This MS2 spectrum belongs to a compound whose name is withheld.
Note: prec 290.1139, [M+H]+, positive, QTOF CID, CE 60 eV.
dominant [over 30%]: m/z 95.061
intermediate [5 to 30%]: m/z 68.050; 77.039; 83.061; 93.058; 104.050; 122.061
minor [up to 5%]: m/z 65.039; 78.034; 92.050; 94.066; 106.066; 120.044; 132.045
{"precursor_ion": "C14H16N3O4+", "diagnostic_ions": "77.039 = phenyl", "formula": "C14H15N3O4", "rdbe": "9", "groups": "carboxylic acid, amide, benzene ring, pyrazole", "smiles": "Cc1cnn(CC(=O)Nc2cccc(OCC(=O)O)c2)c1"}
